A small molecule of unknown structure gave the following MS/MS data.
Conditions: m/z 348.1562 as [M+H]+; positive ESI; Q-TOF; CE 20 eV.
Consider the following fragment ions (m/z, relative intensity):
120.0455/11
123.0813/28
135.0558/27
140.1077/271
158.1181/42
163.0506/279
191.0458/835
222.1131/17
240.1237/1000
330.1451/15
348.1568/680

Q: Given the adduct [M+H]+, what is the neutral mass? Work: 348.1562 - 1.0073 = 347.1489 Da.
Searched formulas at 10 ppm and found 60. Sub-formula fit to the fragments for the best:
C13H28F2NO3PS -1.8 ppm, 87%
C17H21N3O5 +2.3 ppm, 99%
C15H23F2N3O2S +2.9 ppm, 99%
Fragment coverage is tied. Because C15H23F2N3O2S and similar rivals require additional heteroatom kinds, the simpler C17H21N3O5 is chosen (+2.3 ppm; RDBE 9).
Working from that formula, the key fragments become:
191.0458 C9H7N2O3+, loss of C8H15NO2
163.0506 C8H7N2O2+, loss of C9H15NO3
158.1181 C8H16NO2+, loss of C9H6N2O3
140.1077 C8H14NO+, loss of C9H8N2O4
Substructures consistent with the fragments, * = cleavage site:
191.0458 *C(=O)CCc1nc(-c2ccoc2)no1
163.0506 *CCc1nc(-c2ccoc2)no1
158.1181 *N1CCCC(CCC(=O)O)C1
Output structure O=C(O)CCC1CCCN(C(=O)CCc2nc(-c3ccoc3)no2)C1, formula C17H21N3O5.
